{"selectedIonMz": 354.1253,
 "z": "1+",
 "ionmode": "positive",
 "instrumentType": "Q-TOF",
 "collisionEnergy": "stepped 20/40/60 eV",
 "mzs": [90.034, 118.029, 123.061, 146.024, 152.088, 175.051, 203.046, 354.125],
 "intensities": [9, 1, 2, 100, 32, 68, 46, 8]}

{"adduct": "[M+H]+", "neutral_mass": "353.1176", "fragments": "203.046 C10H7N2O3+, 152.088 C9H11FN+, 146.024 C8H4NO2+", "formula": "C19H16FN3O3", "smiles": "O=C(Cn1c(=O)[nH]c2ccccc2c1=O)N1CCc2ccc(F)cc2C1"}
